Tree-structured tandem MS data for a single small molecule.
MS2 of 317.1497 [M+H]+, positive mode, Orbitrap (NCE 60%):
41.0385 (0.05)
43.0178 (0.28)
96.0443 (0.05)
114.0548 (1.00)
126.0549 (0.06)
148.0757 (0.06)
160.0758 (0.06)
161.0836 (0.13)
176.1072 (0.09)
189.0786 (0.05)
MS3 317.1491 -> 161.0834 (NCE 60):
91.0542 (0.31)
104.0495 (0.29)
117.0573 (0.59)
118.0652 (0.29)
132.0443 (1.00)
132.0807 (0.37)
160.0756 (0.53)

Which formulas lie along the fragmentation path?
C17H21N2O4+ -(C7H10NO3)-> C10H11NO+
What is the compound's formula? C17H20N2O4. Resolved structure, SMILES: COc1cccc2c1N(C(=O)COCc1cc(C)on1)CCC2.
